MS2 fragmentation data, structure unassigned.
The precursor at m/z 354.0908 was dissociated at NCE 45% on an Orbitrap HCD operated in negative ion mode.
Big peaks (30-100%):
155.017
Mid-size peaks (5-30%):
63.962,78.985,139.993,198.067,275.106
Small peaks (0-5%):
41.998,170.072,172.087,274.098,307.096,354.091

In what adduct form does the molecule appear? [M-H]-
Formula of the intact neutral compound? C18H17N3O3S
What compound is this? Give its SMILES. O=S(C)(=O)c1ccc(C(=O)Nc2cccc(-c3nccn3C)c2)cc1
